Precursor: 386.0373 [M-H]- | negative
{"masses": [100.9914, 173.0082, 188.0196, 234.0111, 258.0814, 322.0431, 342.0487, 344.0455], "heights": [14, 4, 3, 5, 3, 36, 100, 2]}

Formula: C15H15ClFN3O4S. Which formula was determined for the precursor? C15H14ClFN3O4S-. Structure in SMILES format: O=S(=O)(c1cc(C)cc(C(=O)O)c1F)N1CCC(n2cc(Cl)cn2)C1. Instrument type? Bruker timsTOF Pro 2. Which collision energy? 20 eV. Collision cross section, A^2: 181.2.
